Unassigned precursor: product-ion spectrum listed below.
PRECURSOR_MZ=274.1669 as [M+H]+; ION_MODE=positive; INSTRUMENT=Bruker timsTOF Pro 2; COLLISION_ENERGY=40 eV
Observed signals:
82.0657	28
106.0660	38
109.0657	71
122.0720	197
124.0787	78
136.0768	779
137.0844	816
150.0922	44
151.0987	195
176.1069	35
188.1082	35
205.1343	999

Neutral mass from [M+H]+: 274.1669 - 1.0073 = 273.1596 Da.
10 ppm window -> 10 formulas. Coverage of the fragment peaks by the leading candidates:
C11H20FN5O2 -1.8 ppm, 68%
C14H19N5O +2.4 ppm, 100%
C12H24N3O2P -3.6 ppm, 62%
C13H23NO5 +7.3 ppm, 67%
C11H23N5OS -9.9 ppm, 68%
Best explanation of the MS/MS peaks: C14H19N5O (+2.4 ppm, RDBE 8).
Reading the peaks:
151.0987 C7H11N4+, loss of C7H9NO
150.0922 C9H12NO+, loss of C5H8N4
137.0844 C6H9N4+, loss of C8H11NO
136.0768 C8H10NO+, loss of C6H10N4
124.0787 C7H10NO+, loss of C7H10N4
122.0720 C6H8N3+, loss of C8H12N2O
106.0660 C7H8N+, loss of C7H12N4O
Cleaved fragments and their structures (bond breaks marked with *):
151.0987 *CN1CCCC1c1ncn[nH]1
137.0844 *N1CCCC1c1ncn[nH]1
136.0768 *Cc1cc(OC)cc(C)n1
124.0787 *c1cc(OC)cc(C)n1
Candidate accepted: COc1cc(C)nc(CN2CCCC2c2ncn[nH]2)c1, C14H19N5O.
